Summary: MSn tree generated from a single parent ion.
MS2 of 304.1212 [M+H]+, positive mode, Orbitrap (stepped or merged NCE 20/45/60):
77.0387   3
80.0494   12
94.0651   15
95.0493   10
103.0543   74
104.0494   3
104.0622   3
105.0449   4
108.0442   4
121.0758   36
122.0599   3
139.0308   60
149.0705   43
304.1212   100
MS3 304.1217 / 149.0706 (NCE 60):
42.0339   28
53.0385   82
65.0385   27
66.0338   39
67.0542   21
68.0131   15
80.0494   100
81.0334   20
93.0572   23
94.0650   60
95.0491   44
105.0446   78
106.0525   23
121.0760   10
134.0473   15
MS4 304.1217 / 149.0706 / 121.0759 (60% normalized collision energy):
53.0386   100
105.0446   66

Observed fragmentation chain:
C16H19ClN3O+, minus C8H10ClN gives C8H9N2O+, minus CO gives C7H9N2+
- Determine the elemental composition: C16H18ClN3O
- Can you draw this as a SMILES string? Clc1ccc(CCNC(=O)C2CC2c2cnn(C)c2)cc1
